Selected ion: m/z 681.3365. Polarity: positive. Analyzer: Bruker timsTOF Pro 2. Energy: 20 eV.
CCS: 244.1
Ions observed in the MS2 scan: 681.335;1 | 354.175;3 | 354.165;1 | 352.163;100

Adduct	[2M+Na]+
Formula	C18H23N3O3
Fragments	352.163 C18H23N3NaO3+
